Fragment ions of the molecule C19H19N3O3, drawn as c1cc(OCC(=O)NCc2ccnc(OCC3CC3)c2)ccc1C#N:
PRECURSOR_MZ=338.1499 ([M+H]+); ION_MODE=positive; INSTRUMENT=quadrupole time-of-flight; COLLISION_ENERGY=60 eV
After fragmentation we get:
moderate (5-30%) | 78.034	80.050	91.042	102.034	118.029	120.044	121.052
intense (30-100%) | 105.045	109.053	123.056	136.040
